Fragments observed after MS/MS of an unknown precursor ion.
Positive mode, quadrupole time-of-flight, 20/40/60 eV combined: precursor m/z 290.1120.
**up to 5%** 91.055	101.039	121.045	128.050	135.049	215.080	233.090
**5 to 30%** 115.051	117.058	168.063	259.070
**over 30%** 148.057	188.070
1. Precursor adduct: [M+H]+
2. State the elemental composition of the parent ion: C12H15F3N3O2+
3. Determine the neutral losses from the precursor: CH5N (methylamine) to 259.070
4. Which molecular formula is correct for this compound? C12H14F3N3O2
5. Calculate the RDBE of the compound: 6
6. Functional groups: amide; aniline nitrogen; urea; benzene ring; trifluoromethyl
7. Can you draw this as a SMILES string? CNC(=O)NC(=O)CNc1ccccc1CC(F)(F)F
